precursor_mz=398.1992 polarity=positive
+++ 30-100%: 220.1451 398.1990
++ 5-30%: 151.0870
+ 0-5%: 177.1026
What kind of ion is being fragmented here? [M+H]+
Candidate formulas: C20H31NO5S (-0.9 ppm), C21H24FN5O2 (+1.3 ppm), C18H25F2N5O3 (-1.6 ppm), C15H29ClFN5O4 (+6.8 ppm); 67 CHNOPSFCl formulas within 10 ppm
What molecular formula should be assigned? C21H24FN5O2
What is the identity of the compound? 1-{1-[3-(4-fluoro-3-methylphenyl)-1,2,4-oxadiazol-5-yl]ethyl}-4-(4-methoxypyridin-2-yl)piperazine
Please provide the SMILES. COc1ccnc(N2CCN(C(C)c3nc(-c4ccc(F)c(C)c4)no3)CC2)c1
MS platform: Bruker timsTOF Pro 2
Energy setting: 20 eV
Collision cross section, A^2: 195.0
